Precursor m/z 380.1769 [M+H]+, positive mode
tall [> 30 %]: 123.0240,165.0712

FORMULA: C22H22FN3O2
FRAGMENTS: 165.0712 C10H10FO+; 123.0240 C7H4FO+
SMILES: O=C(CCCN1CC=C(n2c(=O)[nH]c3ccccc32)CC1)c1ccc(F)cc1
NAME: droperidol
INSTRUMENT: Orbitrap ID-X
COLLISION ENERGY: NCE 60
